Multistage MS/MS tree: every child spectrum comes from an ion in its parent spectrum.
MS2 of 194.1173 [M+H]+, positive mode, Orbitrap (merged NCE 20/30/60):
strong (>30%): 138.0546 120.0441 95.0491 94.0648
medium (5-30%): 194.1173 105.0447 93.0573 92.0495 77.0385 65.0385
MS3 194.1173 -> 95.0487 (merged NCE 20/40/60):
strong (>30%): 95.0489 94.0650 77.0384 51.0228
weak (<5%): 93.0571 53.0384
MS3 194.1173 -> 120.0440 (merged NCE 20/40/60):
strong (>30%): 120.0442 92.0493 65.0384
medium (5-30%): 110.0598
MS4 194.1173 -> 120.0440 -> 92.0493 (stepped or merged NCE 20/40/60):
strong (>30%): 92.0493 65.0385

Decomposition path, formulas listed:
C11H16NO2+ -(C5H9NO)-> C6H7O+
C11H16NO2+ -(C4H10O)-> C7H6NO+ -(CO)-> C6H6N+
MolecularFormula:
C11H15NO2
Assigned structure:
CCCCOC(=O)c1ccc(N)cc1
Name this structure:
Butyl 4-aminobenzoate
